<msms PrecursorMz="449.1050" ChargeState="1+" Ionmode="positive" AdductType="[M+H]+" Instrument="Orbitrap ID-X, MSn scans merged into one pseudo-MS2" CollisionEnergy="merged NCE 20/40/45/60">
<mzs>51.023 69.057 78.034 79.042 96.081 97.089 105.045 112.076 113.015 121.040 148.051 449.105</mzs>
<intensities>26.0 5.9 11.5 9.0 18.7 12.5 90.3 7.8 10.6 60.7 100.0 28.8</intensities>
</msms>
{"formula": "C20H21ClN4O4S", "smiles": "COc1ccc(Cl)cc1S(=O)(=O)NC1(c2nc(-c3ccncc3)no2)CCCCC1"}
